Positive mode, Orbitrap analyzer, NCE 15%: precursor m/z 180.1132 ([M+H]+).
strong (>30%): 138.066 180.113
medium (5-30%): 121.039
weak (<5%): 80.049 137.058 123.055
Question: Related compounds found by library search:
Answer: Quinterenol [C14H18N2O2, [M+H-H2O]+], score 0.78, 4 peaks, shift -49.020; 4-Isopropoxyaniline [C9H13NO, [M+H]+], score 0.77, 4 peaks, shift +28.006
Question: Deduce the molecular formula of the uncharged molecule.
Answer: C9H13N3O
Question: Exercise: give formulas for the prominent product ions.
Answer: 138.066 C6H8N3O+, 121.039 C6H5N2O+, 80.049 C5H6N+
Question: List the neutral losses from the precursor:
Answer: C3H6 (propene) to 138.066
Question: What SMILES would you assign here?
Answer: CC(C)NNC(=O)c1ccncc1
Question: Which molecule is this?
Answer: iproniazid
